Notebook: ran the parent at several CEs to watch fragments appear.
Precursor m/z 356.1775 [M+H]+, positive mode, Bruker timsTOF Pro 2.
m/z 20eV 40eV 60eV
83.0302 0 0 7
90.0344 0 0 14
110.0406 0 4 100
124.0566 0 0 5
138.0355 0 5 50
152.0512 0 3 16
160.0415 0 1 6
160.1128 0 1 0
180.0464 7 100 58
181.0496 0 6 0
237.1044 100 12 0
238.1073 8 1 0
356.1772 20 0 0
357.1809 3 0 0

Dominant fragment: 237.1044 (C12H14FN2O2+) at low energy, 110.0406 (C6H5FN+) at high energy.
1. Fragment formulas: 237.1044 C12H14FN2O2+, 180.0464 C9H7FNO2+, 152.0512 C8H7FNO+, 138.0355 C7H5FNO+, 110.0406 C6H5FN+
2. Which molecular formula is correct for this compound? C20H22FN3O2
3. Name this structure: N-[2-(2,3-dihydro-1H-indol-1-yl)propyl]-3-acetamido-4-fluorobenzamide
4. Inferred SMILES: c1cccc2c1N(C(C)CNC(=O)c1ccc(F)c(NC(C)=O)c1)CC2
